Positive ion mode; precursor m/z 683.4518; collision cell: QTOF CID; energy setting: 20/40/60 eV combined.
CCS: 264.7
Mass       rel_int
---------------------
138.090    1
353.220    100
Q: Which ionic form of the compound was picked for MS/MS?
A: [2M+Na]+
Q: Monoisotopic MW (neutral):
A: 330.2307
Q: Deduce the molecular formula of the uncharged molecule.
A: C20H30N2O2
Q: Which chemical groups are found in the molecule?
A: alcohol; urea; benzene ring
Q: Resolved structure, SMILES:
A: Cc1cccc(C2(CNC(=O)N(C)CC3CC(O)C3)CCCC2)c1
